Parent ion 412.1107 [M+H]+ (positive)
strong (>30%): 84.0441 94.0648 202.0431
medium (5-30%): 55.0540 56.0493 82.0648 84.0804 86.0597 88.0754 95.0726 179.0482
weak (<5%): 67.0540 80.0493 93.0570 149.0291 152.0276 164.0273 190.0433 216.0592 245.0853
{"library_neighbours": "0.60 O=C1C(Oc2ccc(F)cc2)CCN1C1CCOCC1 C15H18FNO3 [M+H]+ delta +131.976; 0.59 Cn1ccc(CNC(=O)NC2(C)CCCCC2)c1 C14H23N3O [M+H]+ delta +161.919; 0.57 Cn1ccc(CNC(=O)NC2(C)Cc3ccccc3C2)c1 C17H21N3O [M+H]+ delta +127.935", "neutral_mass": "411.1035", "formula": "C16H21N5O4S2", "fragments": "202.0431 C10H8N3S+, 94.0648 C6H8N+, 84.0441 C4H6NO+", "rdbe": "9", "smiles": "C1COCCN1S(=O)(=O)N1CCC(C(=O)Nc2cccc3nsnc23)CC1", "name": "N-(2,1,3-BENZOTHIADIAZOL-4-YL)-1-(MORPHOLINE-4-SULFONYL)PIPERIDINE-4-CARBOXAMIDE", "instrument": "Orbitrap ID-X", "collision_energy": "NCE 60"}
